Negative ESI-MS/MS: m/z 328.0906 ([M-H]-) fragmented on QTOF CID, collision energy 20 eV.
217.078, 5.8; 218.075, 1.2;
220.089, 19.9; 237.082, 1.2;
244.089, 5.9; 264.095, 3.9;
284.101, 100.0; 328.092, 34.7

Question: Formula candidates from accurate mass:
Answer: C17H13F2N3O2 (+0.9 ppm), C12H16F5N3S (-1.9 ppm), C12H22ClFNO4P (+6.0 ppm), C12H19F3NO4P (-7.6 ppm); 62 CHNOPSFCl formulas within 10 ppm
Question: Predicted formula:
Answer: C17H13F2N3O2
Question: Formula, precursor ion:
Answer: C17H12F2N3O2-
Question: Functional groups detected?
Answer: carboxylic acid; benzene ring; pyridine; pyrazole
Question: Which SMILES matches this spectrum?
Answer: O=C(O)c1ccc2nc(C=Cc3cnn(CC(F)F)c3)ccc2c1
Question: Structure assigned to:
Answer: 2-{2-[1-(2,2-difluoroethyl)-1H-pyrazol-4-yl]ethenyl}quinoline-6-carboxylic acid
